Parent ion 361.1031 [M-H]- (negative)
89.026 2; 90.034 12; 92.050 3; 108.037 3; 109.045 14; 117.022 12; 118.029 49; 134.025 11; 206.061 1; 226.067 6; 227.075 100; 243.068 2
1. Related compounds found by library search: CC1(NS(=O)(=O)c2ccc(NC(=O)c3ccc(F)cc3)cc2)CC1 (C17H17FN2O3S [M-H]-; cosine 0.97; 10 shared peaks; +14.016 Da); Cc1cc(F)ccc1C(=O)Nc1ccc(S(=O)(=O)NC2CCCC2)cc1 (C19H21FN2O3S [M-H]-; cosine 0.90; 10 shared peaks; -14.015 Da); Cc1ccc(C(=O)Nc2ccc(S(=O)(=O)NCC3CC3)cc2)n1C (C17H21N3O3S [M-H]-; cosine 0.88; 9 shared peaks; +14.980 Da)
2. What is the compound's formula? C18H19FN2O3S
3. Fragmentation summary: 226.067 C14H9FNO-; 118.029 C7H4NO-; 117.022 C7H3NO-; 109.045 C7H6F-; 90.034 C6H4N-
4. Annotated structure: Cc1cc(C(=O)Nc2ccc(S(=O)(=O)N3CCCC3)cc2)ccc1F
5. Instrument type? Bruker timsTOF Pro 2
6. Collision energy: 60 eV
7. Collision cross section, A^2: 190.0
